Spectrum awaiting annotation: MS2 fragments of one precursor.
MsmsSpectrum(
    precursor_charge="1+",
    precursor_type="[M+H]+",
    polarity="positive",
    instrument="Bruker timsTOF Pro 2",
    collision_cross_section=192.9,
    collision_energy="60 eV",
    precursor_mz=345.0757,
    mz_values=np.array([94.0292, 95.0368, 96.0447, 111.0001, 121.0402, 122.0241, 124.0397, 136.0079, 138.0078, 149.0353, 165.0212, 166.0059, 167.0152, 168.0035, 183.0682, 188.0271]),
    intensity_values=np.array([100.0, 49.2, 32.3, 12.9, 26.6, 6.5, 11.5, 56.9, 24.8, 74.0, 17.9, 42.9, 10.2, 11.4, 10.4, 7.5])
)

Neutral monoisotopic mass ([M+H]+): 345.0757 - 1.0073 = 344.0684 Da
Formula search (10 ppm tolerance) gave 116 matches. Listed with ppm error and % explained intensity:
C11H10F2N6O5 +1.0 ppm, 100%
C14H12N6O3S -2.1 ppm, 100%
C16H13ClN4O3 +2.3 ppm, 100%
C15H13N4O4P +2.9 ppm, 100%
Explained-intensity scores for C16H13ClN4O3 and C11H10F2N6O5 are indistinguishable; the molecular formula is C16H13ClN4O3 (+2.3 ppm, RDBE 12).
Observed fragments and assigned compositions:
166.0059 C8H5ClNO+, loss of C8H9N3O2
149.0353 C7H5N2O2+, loss of C9H9ClN2O
121.0402 C6H5N2O+, loss of C10H9ClN2O2
96.0447 C5H6NO+, loss of C11H8ClN3O2
94.0292 C5H4NO+, loss of C11H10ClN3O2
Cleaved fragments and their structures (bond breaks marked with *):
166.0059 *C(=O)NC(*)c1ccc(Cl)cc1
149.0353 *C(*)NC(=O)c1cncc(O)c1
121.0402 *NC(=O)c1cncc(*)c1
96.0447 *c1cncc(O)c1
The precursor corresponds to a C16H13ClN4O3 species with structure c1(C)nc(C(NC(=O)c2cncc(O)c2)c2ccc(Cl)cc2)no1.
